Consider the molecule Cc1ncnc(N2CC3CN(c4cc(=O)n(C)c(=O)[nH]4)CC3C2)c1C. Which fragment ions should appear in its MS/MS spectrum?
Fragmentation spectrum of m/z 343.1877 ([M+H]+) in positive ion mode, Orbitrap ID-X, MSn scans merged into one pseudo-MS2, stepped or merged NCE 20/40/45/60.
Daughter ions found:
strong (>30%): 219.1605 343.1875
medium (5-30%): 70.0649 109.0759 124.0867 136.0868 150.1024 174.1026 269.1397 286.1664 299.1980 312.1455
